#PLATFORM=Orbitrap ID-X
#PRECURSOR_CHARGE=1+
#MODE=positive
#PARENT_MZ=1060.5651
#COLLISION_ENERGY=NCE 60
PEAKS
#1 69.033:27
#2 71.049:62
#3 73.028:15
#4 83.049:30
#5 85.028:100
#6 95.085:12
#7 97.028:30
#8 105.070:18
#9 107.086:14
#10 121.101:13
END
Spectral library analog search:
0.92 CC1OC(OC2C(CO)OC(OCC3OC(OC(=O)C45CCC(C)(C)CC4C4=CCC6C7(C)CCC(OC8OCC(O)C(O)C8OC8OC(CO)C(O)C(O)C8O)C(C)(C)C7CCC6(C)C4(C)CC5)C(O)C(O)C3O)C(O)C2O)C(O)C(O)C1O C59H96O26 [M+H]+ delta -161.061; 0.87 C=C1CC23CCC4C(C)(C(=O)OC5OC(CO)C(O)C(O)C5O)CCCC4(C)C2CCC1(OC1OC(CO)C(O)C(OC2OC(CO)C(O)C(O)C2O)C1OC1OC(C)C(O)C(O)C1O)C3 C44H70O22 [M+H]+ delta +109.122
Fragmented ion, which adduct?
[M+NH4]+
Identify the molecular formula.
C52H82O21
Is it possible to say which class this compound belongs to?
Prenol lipids / Terpene glycosides
To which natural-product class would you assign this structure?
Terpenoids; Triterpenoids
Present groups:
ester, alcohol, glycoside
SMILES:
C=C1CCC2(C(=O)OC3OC(CO)C(O)C(O)C3O)CCC3(C)C(=CCC4C5(C)CCC(OC6OC(CO)C(OC7OC(C)C(O)C(O)C7O)C(OC7OCC(O)C(O)C7O)C6O)C(C)(C)C5CCC43C)C2C1
